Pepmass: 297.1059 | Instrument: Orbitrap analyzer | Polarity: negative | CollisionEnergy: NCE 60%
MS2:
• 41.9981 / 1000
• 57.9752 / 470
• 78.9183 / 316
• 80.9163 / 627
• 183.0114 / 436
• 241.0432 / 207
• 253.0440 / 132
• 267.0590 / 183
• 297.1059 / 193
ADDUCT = [M-H]-
FORMULA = C17H18N2OS
PRECURSOR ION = C17H17N2OS-
CLASS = Diazanaphthalenes
SMILES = CSc1nc(=O)c2c([nH]1)-c1ccccc1CC21CCCC1
